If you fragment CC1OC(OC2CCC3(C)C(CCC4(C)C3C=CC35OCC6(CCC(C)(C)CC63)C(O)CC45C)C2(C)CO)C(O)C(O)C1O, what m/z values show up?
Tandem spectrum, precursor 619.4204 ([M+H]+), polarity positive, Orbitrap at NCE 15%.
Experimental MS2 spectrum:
strong (>30%): 437.3409 [C30H45O2+] 455.3513 [C30H47O3+]
medium (5-30%): 187.1476 [C14H19+] 233.1893 [C16H25O+] 397.3104 [C27H41O2+] 407.3302 [C29H43O+] 419.3296 [C30H43O+] 425.3412 [C29H45O2+]
weak (<5%): 75.0439 [C3H7O2+]
